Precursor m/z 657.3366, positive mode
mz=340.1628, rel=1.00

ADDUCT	[2M+Na]+
NEUTRAL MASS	317.1739
FORMULA	C17H23N3O3
PRECURSOR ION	C34H46N6NaO6+
FRAGMENTS	340.1628 C17H23N3NaO3+
INSTRUMENT	Bruker timsTOF Pro 2
COLLISION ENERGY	20/40/60 eV combined
CCS	271.3
